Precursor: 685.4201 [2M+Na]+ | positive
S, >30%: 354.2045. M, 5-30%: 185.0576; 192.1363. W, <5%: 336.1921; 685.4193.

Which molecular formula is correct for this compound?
C20H29NO3
For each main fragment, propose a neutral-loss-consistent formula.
354.2045 C20H29NNaO3+, 192.1363 C10H19NNaO+, 185.0576 C10H10NaO2+
Structure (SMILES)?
CC(C)c1ccc(C(=O)N2CCCC2C2CCCCC2O)c(O)c1
Instrument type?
Bruker timsTOF Pro 2
Collision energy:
stepped 20/40/60 eV
Collision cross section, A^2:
269.3
